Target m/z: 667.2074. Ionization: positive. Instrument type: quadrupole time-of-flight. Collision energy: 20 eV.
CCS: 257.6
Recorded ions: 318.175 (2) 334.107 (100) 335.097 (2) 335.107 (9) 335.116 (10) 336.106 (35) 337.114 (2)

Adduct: [2M+H]+
Formula: C15H16ClN5O2
